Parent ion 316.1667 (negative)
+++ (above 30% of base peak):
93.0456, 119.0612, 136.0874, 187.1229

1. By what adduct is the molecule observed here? [M-H]-
2. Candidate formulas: C17H23N3O3 (+0.1 ppm), C10H23N9OS (-2.1 ppm), C12H26F3N3OS (-2.8 ppm), C11H24N7O2P (+3.4 ppm), C10H20FN9O2 (+5.0 ppm); 13 CHNOPSFCl formulas within 5 ppm
3. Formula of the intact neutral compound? C17H23N3O3
4. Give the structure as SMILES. C1CN(c2cccc(C(=O)O)n2)CC2(CCCCC2)N1C(C)=O
5. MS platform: Orbitrap ID-X
6. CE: NCE 60%
